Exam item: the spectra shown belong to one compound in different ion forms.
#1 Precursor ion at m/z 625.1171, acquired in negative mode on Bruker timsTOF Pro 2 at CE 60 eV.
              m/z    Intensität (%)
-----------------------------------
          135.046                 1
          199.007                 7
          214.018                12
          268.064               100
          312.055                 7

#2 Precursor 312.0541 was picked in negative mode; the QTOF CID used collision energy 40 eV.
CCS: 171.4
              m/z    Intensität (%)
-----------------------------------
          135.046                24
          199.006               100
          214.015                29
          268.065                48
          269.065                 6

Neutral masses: 313.0622 from 625.1171 as [2M-H]-, 313.0614 from 312.0541 as [M-H]-.
Which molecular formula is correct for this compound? C13H15NO6S. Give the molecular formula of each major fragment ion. from the [2M-H]- precursor, 312.055 C13H14NO6S-; 268.064 C12H14NO4S-; 214.018 C8H8NO4S-; 199.007 C8H7O4S-. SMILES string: O=C(O)C1CCN(S(=O)(=O)c2ccc3c(c2)OCCO3)C1. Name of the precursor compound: 1-(2,3-dihydro-1,4-benzodioxine-6-sulfonyl)pyrrolidine-3-carboxylic acid.
